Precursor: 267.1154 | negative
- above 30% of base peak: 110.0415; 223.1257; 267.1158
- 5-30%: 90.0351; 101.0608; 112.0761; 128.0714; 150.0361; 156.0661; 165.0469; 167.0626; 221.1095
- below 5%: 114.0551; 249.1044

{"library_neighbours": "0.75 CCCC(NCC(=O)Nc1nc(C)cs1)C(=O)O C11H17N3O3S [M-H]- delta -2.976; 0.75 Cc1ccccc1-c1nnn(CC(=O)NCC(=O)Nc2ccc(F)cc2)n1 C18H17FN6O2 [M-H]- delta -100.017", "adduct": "[M-H]-", "candidate_formulas": "C14H21O3P (-0.6 ppm), C13H17FN2O3 (+1.3 ppm), C10H22Cl2N4 (+2.0 ppm); 20 CHNOPSFCl formulas within 10 ppm", "formula": "C13H17FN2O3", "fragments": "223.1257 C12H16FN2O-; 150.0361 C8H5FNO-; 110.0415 C6H5FN-", "groups": "carboxylic acid, amide, secondary amine, benzene ring, aryl fluoride", "smiles": "CCCC(NCC(=O)Nc1cccc(F)c1)C(=O)O", "name": "2-({[(3-fluorophenyl)carbamoyl]methyl}amino)pentanoic acid", "instrument": "Bruker timsTOF Pro 2", "collision_energy": "20/40/60 eV combined", "ccs": "161.2"}
